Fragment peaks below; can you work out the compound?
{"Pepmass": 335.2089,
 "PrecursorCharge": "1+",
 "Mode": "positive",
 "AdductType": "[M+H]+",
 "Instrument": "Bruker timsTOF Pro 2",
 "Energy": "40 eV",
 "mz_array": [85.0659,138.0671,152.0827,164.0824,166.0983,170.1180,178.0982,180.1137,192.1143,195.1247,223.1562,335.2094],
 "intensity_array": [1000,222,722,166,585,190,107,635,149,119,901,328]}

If [M+H]+ is correct, the neutral compound is 335.2089 - 1.0073 = 334.2016 Da.
10 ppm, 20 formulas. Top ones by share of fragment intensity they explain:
C15H31N2O4P -1.6 ppm, 100%
C16H31ClN2O3 -2.1 ppm, 100%
C17H26N4O3 +3.4 ppm, 100%
C11H27N8O2P +6.5 ppm, 94%
C10H23FN10O2 +8.0 ppm, 97%
Coverage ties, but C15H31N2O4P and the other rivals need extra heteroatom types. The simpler C17H26N4O3 is right (+3.4 ppm; RDBE 7).
Consistent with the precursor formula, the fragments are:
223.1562 C11H19N4O+, loss of C6H8O2
180.1137 C9H14N3O+, loss of C8H13NO2
170.1180 C9H16NO2+, loss of C8H11N3O
166.0983 C8H12N3O+, loss of C9H15NO2
152.0827 C7H10N3O+, loss of C10H17NO2
138.0671 C6H8N3O+, loss of C11H19NO2
85.0659 C5H9O+, loss of C12H18N4O2
Possible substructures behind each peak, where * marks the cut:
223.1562 *N1CCCN(c2nccc(OCC)n2)CC1
138.0671 *N(*)c1nccc(OCC)n1
85.0659 *C1CCCCO1
The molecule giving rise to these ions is CCOc1ccnc(N2CCCN(C(=O)C3CCCCO3)CC2)n1 (C17H26N4O3).
